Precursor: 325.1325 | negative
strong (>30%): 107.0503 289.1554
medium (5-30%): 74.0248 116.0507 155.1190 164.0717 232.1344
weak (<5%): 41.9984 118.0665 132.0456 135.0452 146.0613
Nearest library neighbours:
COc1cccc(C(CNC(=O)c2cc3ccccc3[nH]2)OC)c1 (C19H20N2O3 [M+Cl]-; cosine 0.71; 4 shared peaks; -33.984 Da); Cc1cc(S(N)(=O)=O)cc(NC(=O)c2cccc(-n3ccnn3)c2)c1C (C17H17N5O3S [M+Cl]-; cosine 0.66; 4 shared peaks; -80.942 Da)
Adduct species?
[M+Cl]-
Deduce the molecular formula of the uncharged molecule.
C16H22N2O3
From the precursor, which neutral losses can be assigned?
ClH (hydrogen chloride) to 289.1554
Which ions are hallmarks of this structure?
41.9984 = cyanate
Structure, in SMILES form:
Cc1ccc(O)c(C(=O)NCC(=O)NC2CCCCC2)c1
MS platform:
Orbitrap ID-X, MSn scans merged into one pseudo-MS2
CE:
merged NCE 15/20/40/60
